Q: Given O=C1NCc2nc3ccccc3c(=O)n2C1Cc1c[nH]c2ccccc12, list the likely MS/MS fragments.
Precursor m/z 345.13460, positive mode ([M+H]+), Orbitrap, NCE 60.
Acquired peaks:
strong (>30%): 130.06508 174.06638
medium (5-30%): 115.05424 129.04468 130.02875 132.04443 142.06514 147.05533 159.05531 170.06010 177.06599 186.06622 214.06128 216.07680
weak (<5%): 171.05559 173.07101
